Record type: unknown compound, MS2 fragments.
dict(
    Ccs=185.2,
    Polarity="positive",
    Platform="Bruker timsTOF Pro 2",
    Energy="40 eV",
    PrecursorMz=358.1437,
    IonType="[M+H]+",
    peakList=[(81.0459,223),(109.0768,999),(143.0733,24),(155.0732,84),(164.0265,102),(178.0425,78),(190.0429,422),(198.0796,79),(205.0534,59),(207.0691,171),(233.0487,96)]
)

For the [M+H]+ case the neutral comes to 358.1437 - 1.0073 = 357.1364 Da.
formula_candidates=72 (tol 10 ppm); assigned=C18H20ClN5O; error=+2.2 ppm; rdbe=11
Key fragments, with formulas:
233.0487 C12H10ClN2O+, loss of C6H11N3
207.0691 C11H12ClN2+, loss of C7H9N3O
205.0534 C11H10ClN2+, loss of C7H11N3O
190.0429 C11H9ClN+, loss of C7H12N4O
178.0425 C10H9ClN+, loss of C8H12N4O
164.0265 C9H7ClN+, loss of C9H14N4O
155.0732 C11H9N+, loss of C7H12ClN4O
109.0768 C6H9N2+, loss of C12H12ClN3O
81.0459 C4H5N2+, loss of C14H16ClN3O
Fragmentation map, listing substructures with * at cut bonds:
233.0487 *C(=O)N1CCn2c(cc3c(Cl)cccc32)C1
207.0691 *N1CCn2c(cc3c(Cl)cccc32)C1
205.0534 *N1CCn2c(cc3c(Cl)cccc32)C1
190.0429 *CCn1c(C*)cc2c(Cl)cccc21
Identified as CCn1ccc(CNC(=O)N2CCn3c(cc4c(Cl)cccc43)C2)n1 (molecular formula C18H20ClN5O).
